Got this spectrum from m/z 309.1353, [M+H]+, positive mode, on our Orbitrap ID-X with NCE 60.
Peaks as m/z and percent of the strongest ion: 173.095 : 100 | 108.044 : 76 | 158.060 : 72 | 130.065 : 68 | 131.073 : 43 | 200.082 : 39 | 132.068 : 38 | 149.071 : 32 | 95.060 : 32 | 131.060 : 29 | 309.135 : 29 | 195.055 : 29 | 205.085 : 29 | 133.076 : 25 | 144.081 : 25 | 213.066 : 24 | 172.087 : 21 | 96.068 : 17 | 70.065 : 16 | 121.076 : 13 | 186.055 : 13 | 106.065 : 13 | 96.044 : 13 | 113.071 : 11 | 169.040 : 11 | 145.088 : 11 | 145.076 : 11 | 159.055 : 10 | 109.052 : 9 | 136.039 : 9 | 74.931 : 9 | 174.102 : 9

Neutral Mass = 308.1273
Precursor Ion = C17H17N4O2+
Formula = C17H16N4O2
Smiles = Cc1cc(C)n(-c2ccc(C(=O)Nc3ccc(O)cc3)cn2)n1
Name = 6-(3,5-DIMETHYL-1H-PYRAZOL-1-YL)-N-(4-HYDROXYPHENYL)PYRIDINE-3-CARBOXAMIDE
